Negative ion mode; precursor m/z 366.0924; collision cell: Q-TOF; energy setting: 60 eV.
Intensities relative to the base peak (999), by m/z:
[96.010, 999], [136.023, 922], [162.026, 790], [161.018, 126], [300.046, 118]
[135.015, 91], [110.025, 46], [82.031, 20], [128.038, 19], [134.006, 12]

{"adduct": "[M-H]-", "formula": "C19H17N3O3S", "smiles": "C(=O)(CN1C(=O)C2C3C=CC(C3)C2C1=O)Nc1sc2c(c1C#N)CCC2"}
